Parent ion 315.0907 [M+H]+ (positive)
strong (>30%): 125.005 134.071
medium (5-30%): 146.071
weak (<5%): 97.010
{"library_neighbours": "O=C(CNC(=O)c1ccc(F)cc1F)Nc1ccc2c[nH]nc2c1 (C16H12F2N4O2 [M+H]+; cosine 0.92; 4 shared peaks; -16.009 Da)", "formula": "C15H14N4O2S", "name": "N-(1H-1,3-BENZODIAZOL-2-YL)-2-[(3-METHYLTHIOPHEN-2-YL)FORMAMIDO]ACETAMIDE", "smiles": "Cc1ccsc1C(=O)NCC(=O)Nc1nc2ccccc2[nH]1", "instrument": "Orbitrap ID-X", "collision_energy": "NCE 60"}
